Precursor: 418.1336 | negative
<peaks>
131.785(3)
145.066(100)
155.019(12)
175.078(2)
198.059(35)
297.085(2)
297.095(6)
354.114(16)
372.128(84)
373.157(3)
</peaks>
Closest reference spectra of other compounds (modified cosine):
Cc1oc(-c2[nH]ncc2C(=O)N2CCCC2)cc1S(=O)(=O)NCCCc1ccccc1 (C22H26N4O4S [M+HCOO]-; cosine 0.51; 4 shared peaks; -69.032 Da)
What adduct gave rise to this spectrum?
[M+HCOO]-
Monoisotopic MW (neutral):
373.1348
Which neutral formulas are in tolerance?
C19H21FN3O2P (-0.4 ppm), C20H23NO4S (+1.7 ppm), C15H30Cl2NO3P (+3.6 ppm), C11H23N3O11 (+5.7 ppm), C10H22ClF2N9S (-5.8 ppm); 89 CHNOPSFCl formulas within 10 ppm
Neutral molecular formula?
C20H23NO4S
Fragment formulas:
372.128 C20H22NO4S-; 198.059 C9H12NO2S-; 155.019 C7H7O2S-; 145.066 C10H9O-
Structure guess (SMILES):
c12ccccc1CCC(O)(C(=O)N(C)Cc1ccc(S(C)(=O)=O)cc1)C2
Instrument:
Bruker timsTOF Pro 2
Which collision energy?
20 eV
CCS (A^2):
211.5
